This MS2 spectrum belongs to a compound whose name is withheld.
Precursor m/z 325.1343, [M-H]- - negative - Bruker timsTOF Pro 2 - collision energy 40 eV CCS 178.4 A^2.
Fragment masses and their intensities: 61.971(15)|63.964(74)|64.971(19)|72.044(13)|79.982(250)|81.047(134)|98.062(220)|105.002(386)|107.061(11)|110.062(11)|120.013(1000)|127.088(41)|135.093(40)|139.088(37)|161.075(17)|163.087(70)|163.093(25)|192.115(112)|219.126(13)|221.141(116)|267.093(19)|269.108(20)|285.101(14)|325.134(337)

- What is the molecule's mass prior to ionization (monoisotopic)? 326.1413
- What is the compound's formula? C14H22N4O3S
- Common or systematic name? N-{[(2S,3R)-1-methyl-2-(1-methyl-1H-pyrazol-4-yl)-6-oxopiperidin-3-yl]methyl}cyclopropanesulfonamide
- Proposed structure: CN1C(=O)CCC(CNS(=O)(=O)C2CC2)C1c1cnn(C)c1
